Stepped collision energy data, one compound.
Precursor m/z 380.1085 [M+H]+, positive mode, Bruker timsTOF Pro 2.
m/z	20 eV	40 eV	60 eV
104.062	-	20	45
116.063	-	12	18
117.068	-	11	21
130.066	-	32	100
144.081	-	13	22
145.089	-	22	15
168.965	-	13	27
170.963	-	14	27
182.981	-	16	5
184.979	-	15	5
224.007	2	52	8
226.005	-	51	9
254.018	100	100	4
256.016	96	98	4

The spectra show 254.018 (C11H13BrNO+) as the strongest signal at low energy, with 130.066 (C9H8N+) taking its place at high energy.
Major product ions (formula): 254.018 C11H13BrNO+, 224.007 C10H11BrN+, 182.981 C8H8Br+, 168.965 C7H6Br+, 145.089 C10H11N+, 144.081 C10H10N+, 130.066 C9H8N+, 116.063 C9H8+. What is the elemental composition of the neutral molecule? C16H22BrN5O. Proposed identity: 2-(4-bromophenyl)-4-[(1-butyl-1H-1,2,3,4-tetrazol-5-yl)methyl]morpholine. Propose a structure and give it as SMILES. CCCCn1nnnc1CN1CCOC(c2ccc(Br)cc2)C1.
